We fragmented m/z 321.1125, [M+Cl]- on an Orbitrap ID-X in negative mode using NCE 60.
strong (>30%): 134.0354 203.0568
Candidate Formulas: C15H18N4O2 (+0.4 ppm), C11H23FO7 (+1.1 ppm), C8H18N10S (-2.0 ppm); 11 CHNOPSFCl formulas within 5 ppm
Formula: C15H18N4O2
Fragments: 134.0354 C6H4N3O-
Groups: amide, benzene ring, pyrazole
Smiles: Cc1ccc(C(N)=O)cc1NC(=O)c1cnn(C(C)C)c1
